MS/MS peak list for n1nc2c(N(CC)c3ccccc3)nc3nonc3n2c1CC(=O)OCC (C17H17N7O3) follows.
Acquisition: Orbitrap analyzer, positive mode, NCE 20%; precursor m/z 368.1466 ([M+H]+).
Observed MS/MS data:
120.080 3 C8H10N+
170.071 2
225.101 3
337.140 3
338.148 5
340.115 12 C15H14N7O3+
368.146 100 C17H18N7O3+
